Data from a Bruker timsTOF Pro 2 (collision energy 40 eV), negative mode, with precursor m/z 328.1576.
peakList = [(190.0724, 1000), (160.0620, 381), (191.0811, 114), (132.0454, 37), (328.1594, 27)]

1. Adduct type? [M-H]-
2. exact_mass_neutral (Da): 329.1652
3. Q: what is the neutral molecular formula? C17H20FN5O
4. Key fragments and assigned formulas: 191.0811 C8H9N5O-; 190.0724 C8H8N5O-; 160.0620 C7H6N5-
5. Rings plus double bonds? 10
6. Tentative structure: COCc1cc(NCC(C)(C)c2ccc(F)cc2)n2ncnc2n1
7. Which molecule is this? N-[2-(4-fluorophenyl)-2-methylpropyl]-5-(methoxymethyl)-[1,2,4]triazolo[1,5-a]pyrimidin-7-amine
